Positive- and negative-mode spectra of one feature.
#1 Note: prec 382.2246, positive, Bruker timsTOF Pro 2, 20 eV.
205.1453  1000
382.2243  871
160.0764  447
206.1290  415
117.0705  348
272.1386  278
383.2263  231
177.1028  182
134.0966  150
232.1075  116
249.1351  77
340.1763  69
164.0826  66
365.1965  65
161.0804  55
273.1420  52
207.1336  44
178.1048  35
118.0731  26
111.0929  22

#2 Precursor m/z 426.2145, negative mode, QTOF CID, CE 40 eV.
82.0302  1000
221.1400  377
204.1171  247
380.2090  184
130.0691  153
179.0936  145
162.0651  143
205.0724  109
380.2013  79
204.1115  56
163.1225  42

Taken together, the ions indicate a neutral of 381.2173 from 382.2246 as [M+H]+; 381.2163 from 426.2145 as [M+HCOO]-.
FORMULA	C21H27N5O2
FRAGMENTS	from the [M+HCOO]- precursor, 380.2090 C21H26N5O2-; 204.1171 C11H14N3O-; 179.0936 C8H11N4O-; 130.0691 C9H8N-; 82.0302 C4H4NO-
SMILES	CC1c2ccccc2CN1C(=O)NC1CCC(=O)NC1c1ccnn1C(C)C
